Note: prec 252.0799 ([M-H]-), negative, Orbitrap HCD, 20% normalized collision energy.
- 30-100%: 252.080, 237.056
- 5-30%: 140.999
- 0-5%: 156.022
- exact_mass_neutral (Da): 253.0870
- Assigned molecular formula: C13H16ClNO2
- Note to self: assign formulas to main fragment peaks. 237.056 C12H12ClNO2-; 156.022 C7H7ClNO-
- Total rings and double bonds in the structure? 6
- Functional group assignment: amide; methoxy; benzene ring; aryl chloride
- Top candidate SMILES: COc1ccc(NC(=O)C2CC2(C)C)cc1Cl
